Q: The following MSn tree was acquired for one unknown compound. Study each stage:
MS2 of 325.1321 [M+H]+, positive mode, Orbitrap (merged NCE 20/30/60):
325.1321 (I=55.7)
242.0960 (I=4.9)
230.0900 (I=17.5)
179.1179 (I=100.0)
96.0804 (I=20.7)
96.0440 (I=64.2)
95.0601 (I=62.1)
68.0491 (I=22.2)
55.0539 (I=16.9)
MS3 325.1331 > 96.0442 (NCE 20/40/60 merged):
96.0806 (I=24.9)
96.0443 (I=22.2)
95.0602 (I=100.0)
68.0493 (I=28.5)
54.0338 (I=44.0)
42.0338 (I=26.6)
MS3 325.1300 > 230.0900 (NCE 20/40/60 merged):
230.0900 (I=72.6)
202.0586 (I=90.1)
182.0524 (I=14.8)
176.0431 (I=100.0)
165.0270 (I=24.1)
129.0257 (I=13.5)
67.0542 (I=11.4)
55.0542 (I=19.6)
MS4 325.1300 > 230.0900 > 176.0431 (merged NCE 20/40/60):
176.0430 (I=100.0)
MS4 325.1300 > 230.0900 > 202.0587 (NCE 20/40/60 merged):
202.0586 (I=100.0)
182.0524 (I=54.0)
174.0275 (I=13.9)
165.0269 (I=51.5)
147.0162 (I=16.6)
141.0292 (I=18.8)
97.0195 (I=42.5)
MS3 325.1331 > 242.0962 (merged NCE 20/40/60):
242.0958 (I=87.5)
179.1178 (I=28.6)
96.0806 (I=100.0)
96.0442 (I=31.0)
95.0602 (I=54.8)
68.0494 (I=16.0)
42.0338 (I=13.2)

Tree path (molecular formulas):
C14H21N4O3S+ -(C9H15N3O2S)-> C5H6NO+
C14H21N4O3S+ -(C4H5NO)-> C10H16N3O2S+
Q: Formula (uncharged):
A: C14H20N4O3S
Q: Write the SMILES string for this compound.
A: Cc1cc(CN2CCC(S(=O)(=O)c3nccn3C)CC2)on1
